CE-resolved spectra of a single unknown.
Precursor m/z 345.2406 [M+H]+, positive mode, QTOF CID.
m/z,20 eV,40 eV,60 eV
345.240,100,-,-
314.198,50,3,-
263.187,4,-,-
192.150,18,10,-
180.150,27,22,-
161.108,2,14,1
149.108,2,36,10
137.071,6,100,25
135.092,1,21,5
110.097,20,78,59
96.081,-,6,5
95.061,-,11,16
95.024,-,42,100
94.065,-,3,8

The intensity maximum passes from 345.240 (C18H29N6O+) at low energy to 95.024 (C4H3N2O+) at high energy.
{"fragments": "314.198 C17H24N5O+, 192.150 C11H18N3+, 180.150 C10H18N3+, 161.108 C10H13N2+, 149.108 C9H13N2+, 137.071 C7H9N2O+, 135.092 C8H11N2+, 110.097 C7H12N+", "formula": "C18H28N6O", "smiles": "CC(C)n1ccc(C(=O)NCC2CCCN(C)C2c2ccnn2C)n1"}
